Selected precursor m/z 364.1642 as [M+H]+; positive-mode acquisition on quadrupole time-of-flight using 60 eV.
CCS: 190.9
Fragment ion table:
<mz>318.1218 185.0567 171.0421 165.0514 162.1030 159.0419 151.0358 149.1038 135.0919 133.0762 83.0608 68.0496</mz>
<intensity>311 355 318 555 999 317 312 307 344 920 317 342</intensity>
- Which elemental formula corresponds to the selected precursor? C19H21F3N3O+
- What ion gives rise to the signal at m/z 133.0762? C8H9N2+
- what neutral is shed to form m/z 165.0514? C9H14FN3O
- What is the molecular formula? C19H20F3N3O
- Unsaturation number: 10
- What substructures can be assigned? aniline nitrogen; benzene ring; morpholine; pyrimidine; trifluoromethyl
- Title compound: 4-(2-cyclopropyl-6-methylpyrimidin-4-yl)-2-[4-(trifluoromethyl)phenyl]morpholine
- Elucidated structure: Cc1cc(N2CCOC(c3ccc(C(F)(F)F)cc3)C2)nc(C2CC2)n1
